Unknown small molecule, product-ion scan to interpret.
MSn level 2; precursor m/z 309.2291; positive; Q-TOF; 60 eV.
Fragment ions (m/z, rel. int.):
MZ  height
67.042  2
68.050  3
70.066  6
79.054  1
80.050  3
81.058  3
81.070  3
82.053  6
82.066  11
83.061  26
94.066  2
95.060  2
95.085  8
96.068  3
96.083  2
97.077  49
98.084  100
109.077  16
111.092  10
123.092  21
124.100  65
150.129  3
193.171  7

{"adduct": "[M+H]+", "neutral_mass": "308.2212", "precursor_ion": "C16H29N4O2+", "formula": "C16H28N4O2", "groups": "methoxy; tertiary amine; piperazine", "smiles": "COC(CN1CCN(C)C(c2nc(C)no2)C1)C1CCCC1", "name": "4-(2-cyclopentyl-2-methoxyethyl)-1-methyl-2-(3-methyl-1,2,4-oxadiazol-5-yl)piperazine"}
